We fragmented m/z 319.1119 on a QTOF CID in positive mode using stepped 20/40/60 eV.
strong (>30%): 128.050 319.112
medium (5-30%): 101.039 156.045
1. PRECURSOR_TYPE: [M+H]+
2. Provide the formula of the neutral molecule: C16H18N2O3S
3. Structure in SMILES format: CC1C(C)S(=O)(=O)CCN1C(=O)c1ccc2ccccc2n1
4. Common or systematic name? 2,3-dimethyl-4-(quinoline-2-carbonyl)-1lambda6-thiomorpholine-1,1-dione
